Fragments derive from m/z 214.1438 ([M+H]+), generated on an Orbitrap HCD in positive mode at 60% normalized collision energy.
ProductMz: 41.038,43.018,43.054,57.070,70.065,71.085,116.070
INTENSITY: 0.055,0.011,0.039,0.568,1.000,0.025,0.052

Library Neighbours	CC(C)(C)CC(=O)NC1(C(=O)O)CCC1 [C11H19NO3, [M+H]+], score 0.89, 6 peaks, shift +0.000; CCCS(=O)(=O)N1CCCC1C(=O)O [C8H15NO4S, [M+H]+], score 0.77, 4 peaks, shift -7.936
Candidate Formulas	C11H19NO3 (+0.1 ppm)
Formula	C11H19NO3
Fragments	70.065 C4H8N+; 57.070 C4H9+; 41.038 C3H5+
Diagnostic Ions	70.065 = pyrrolinium (proline/pyrrolidine immonium), 57.070 = butyl cation
Groups	carboxylic acid, amide, pyrrolidine
Name	1-(3,3-dimethylbutanoyl)pyrrolidine-2-carboxylic acid
Smiles	CC(C)(C)CC(=O)N1CCCC1C(=O)O
